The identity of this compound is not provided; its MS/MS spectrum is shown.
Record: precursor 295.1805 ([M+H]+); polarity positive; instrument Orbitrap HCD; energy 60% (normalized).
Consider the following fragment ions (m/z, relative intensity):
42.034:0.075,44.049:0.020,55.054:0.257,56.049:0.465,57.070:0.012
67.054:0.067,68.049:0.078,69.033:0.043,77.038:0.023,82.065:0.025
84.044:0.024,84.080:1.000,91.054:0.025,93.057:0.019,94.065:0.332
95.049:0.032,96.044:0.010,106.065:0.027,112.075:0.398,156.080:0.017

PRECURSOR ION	C19H23N2O+
DIAGNOSTIC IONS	91.054 = benzyl/tropylium; 84.080 = tetrahydropyridinium (piperidine type)
FORMULA	C19H22N2O
RDBE	10
SMILES	O=C(Nc1ccccc1Cc1ccccc1)C1CCNCC1
